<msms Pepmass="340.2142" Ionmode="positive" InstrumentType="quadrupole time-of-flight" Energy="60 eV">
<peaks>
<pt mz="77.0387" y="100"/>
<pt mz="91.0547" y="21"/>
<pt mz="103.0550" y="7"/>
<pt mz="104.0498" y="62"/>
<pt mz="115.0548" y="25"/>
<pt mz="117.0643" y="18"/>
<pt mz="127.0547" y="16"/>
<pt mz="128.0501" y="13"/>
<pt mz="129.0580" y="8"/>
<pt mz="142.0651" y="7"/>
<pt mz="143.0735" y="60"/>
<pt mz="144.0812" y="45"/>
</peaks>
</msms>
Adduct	[M+H]+
Neutral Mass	339.2059
Formula	C19H25N5O
Fragments	104.0498 C7H6N+, 91.0547 C7H7+, 77.0387 C6H5+
Smiles	CC(NC(=O)N(CC1CC1)CC1CC1)c1cn(-c2ccccc2)nn1
